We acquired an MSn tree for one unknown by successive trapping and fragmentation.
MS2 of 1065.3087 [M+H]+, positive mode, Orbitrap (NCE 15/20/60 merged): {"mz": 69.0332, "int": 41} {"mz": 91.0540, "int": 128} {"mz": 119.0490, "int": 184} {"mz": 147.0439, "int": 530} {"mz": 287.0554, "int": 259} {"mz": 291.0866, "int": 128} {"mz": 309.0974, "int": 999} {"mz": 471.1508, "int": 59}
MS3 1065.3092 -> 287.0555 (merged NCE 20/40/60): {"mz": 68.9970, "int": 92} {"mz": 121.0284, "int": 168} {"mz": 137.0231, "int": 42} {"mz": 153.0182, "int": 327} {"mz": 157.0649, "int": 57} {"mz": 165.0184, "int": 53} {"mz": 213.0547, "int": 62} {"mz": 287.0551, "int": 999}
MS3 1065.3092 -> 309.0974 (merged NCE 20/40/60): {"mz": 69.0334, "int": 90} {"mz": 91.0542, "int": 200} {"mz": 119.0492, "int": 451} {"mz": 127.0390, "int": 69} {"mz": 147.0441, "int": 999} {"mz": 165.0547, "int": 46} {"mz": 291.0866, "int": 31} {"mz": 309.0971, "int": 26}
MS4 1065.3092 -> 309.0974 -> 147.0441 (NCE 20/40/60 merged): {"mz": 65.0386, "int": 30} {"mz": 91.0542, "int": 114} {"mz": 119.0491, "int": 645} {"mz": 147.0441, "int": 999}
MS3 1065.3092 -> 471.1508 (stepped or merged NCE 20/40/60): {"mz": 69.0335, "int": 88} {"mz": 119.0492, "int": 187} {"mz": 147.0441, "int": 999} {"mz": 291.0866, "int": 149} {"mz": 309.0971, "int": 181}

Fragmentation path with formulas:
C48H57O27+ -(C27H30O15)-> C21H27O12+
{"formula": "C48H56O27", "class": "Phenylpropanoids and polyketides > Flavonoids > Flavonoid glycosides", "smiles": "c1cc(C=CC(=O)OC2C(Oc3cc(O)c4c(=O)c(OC5OC(CO)C(O)C(O)C5OC5OC(C)C(O)C(O)C5O)c(-c5ccc(O)cc5)oc4c3)OC(CO)C(O)C2OC2OC(CO)C(O)C(O)C2O)ccc1O", "reported_from": "Allium ursinum"}
